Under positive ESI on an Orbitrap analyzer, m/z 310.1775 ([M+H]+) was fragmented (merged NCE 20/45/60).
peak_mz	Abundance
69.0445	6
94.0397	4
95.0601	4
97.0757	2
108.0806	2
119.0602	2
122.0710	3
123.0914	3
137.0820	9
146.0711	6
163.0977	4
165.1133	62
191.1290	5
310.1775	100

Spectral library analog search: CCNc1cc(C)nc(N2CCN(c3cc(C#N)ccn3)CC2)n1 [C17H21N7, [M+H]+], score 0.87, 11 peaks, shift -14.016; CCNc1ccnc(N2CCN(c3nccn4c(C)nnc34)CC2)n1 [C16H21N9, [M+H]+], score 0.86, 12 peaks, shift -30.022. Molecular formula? C16H19N7. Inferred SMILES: CCNc1ccnc(N2CCN(c3cccnc3C#N)CC2)n1.
